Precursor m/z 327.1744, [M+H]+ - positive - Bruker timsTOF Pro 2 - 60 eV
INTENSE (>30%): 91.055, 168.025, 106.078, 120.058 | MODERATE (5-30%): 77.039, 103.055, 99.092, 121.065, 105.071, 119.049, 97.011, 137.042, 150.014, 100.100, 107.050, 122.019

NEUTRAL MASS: 326.1664
FORMULA: C16H26N2O3S
RDBE: 5
GROUPS: tertiary amine, sulfonamide, benzene ring, piperazine
SMILES: CCOc1ccc(C(C)C)cc1S(=O)(=O)N1CCN(C)CC1
